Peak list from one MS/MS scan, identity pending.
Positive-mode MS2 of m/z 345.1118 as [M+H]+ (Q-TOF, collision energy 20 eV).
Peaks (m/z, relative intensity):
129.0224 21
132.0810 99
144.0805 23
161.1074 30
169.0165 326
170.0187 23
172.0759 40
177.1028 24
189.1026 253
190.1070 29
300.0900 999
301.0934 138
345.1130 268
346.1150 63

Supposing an [M+H]+ ion, M works out to 345.1118 - 1.0073 = 344.1045 Da.
Accurate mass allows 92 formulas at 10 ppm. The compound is C17H17ClN4O2 (+1.5 ppm, 11 rings plus double bonds).
Peak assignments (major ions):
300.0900 C16H15ClN3O+, loss of formamide (or NH3 + CO) (CH3NO)
189.1026 C11H13N2O+, loss of C6H5ClN2O
172.0759 C11H10NO+, loss of C6H8ClN3O
169.0165 C7H6ClN2O+, loss of C10H12N2O
132.0810 C9H10N+, loss of C8H8ClN3O2
Substructures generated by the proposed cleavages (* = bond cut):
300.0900 *C1Cc2ccccc2CN1CC(=O)Nc1ccc(Cl)cn1
189.1026 *CN1Cc2ccccc2CC1C(N)=O
169.0165 *CC(=O)Nc1ccc(Cl)cn1
132.0810 *C1Cc2ccccc2CN1*
The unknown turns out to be (3S)-2-{[(5-chloropyridin-2-yl)carbamoyl]methyl}-1,2,3,4-tetrahydroisoquinoline-3-carboxamide; its formula is C17H17ClN4O2 and its SMILES is n1cc(Cl)ccc1NC(=O)CN1Cc2ccccc2CC1C(N)=O.
